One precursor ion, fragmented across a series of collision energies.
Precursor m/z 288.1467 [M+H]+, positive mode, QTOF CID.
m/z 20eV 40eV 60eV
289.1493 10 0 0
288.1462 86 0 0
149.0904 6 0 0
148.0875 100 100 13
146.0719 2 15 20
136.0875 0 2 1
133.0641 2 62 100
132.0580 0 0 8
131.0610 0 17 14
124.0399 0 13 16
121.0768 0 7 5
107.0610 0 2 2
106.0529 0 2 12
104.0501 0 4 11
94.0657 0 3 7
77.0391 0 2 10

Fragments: 148.0875 C8H10N3+, 146.0719 C8H8N3+, 131.0610 C8H7N2+, 124.0399 C6H6NO2+, 106.0529 C6H6N2+, 104.0501 C7H6N+
Formula: C14H17N5O2
Name: 6-[1-(5-ethyl-1,3-oxazole-4-carbonyl)pyrrolidin-2-yl]pyridazin-3-amine
Smiles: CCc1ocnc1C(=O)N1CCCC1c1ccc(N)nn1
